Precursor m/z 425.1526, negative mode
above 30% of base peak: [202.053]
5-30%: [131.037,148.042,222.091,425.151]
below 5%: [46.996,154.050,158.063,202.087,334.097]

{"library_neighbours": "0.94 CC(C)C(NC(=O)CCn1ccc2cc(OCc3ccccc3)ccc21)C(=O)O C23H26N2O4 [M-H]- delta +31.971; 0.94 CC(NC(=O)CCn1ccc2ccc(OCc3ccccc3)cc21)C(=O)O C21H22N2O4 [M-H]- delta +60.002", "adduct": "[M-H]-", "formula": "C23H26N2O4S", "fragments": "222.091 C15H12NO-; 154.050 C7H8NO3-; 148.042 C5H10NO2S-; 131.037 C8H5NO-", "groups": "carboxylic acid, amide, thioether, benzene ring, indole", "smiles": "CSCCC(NC(=O)CCn1ccc2ccc(OCc3ccccc3)cc21)C(=O)O", "instrument": "Orbitrap ID-X", "collision_energy": "NCE 20%"}
